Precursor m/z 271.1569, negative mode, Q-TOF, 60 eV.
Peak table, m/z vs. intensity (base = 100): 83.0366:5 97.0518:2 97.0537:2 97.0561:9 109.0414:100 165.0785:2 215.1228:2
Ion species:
[M-H]-
Exact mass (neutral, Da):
272.1637
Formula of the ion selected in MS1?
C15H19N4O-
Main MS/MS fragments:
83.0366 C2H3N4-
m/z 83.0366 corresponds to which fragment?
C2H3N4-
What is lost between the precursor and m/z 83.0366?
C13H16O
Formula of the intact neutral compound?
C15H20N4O
What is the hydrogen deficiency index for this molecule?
8
Which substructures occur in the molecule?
amide; benzene ring
Resolved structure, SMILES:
CC(C)C(Cc1ccccc1)C(=O)Nc1nncn1C
